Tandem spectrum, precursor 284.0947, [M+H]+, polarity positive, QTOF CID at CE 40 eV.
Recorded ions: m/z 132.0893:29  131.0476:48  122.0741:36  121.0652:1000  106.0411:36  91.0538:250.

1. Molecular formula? C13H17NO4S
2. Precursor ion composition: C13H18NO4S+
3. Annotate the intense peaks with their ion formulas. 122.0741 C8H10O+, 121.0652 C8H9O+, 106.0411 C7H6O+, 91.0538 C7H7+
4. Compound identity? N-cyclopropyl-2-[(3-methoxyphenyl)methanesulfonyl]acetamide
5. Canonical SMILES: COc1cccc(CS(=O)(=O)CC(=O)NC2CC2)c1
